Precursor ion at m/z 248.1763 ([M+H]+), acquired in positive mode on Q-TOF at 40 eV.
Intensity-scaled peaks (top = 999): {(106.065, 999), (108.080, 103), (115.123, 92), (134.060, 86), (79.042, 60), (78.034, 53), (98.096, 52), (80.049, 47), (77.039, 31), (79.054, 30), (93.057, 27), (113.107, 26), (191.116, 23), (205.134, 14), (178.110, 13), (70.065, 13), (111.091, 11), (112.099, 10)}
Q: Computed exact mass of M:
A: 247.1685
Q: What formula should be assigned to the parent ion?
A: C14H22N3O+
Q: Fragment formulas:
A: 134.060 C8H8NO+, 115.123 C6H15N2+, 108.080 C7H10N+, 106.065 C7H8N+, 79.042 C5H5N+
Q: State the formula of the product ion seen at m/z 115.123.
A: C6H15N2+
Q: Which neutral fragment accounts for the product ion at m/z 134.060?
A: C6H14N2
Q: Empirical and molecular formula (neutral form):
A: C14H21N3O
Q: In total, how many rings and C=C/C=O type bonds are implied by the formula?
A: 6
Q: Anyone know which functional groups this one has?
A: amide, secondary amine, pyridine, piperazine
Q: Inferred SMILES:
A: CC1CN(C(=O)C(C)c2cccnc2)CC(C)N1
